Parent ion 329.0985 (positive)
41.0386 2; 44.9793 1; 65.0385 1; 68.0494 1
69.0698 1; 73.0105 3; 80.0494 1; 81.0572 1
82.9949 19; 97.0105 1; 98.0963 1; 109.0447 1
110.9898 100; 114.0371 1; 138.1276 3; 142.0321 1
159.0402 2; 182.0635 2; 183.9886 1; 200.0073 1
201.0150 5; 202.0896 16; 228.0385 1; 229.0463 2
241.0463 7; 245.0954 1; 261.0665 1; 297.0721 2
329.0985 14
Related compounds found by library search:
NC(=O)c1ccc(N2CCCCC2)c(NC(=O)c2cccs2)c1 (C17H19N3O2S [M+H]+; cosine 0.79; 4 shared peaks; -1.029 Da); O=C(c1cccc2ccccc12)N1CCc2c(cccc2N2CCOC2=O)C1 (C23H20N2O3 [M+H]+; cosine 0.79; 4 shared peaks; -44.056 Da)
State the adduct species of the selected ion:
[M+H]+
Monoisotopic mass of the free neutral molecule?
328.0915
Empirical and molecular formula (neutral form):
C14H20N2O3S2
Resolved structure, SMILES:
C1CC1S(=O)(=O)N1CCC(CNC(=O)c2ccsc2)CC1
Which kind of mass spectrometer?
Orbitrap ID-X, MSn scans merged into one pseudo-MS2
Energy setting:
NCE 20/30/40/45/60 merged
